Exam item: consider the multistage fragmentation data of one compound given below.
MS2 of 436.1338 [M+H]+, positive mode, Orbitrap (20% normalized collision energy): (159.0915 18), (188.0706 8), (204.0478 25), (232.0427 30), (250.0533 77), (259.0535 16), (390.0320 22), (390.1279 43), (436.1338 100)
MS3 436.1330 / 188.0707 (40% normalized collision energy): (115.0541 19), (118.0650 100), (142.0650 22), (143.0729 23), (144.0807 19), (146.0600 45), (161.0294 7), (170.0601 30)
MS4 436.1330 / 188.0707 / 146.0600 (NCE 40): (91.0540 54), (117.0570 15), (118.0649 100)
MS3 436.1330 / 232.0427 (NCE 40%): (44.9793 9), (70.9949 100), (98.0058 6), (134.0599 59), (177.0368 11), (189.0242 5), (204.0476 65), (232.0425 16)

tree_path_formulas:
C23H22N3O4S+, minus C12H12N2O2S gives C11H10NO2+, minus C2H2O gives C9H8NO+
C23H22N3O4S+, minus C11H12N2O2 gives C12H10NO2S+
FORMULA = C23H21N3O4S
SMILES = COc1ccc(-c2nc(CC(=O)NC(Cc3c[nH]c4ccccc34)C(=O)O)cs2)cc1
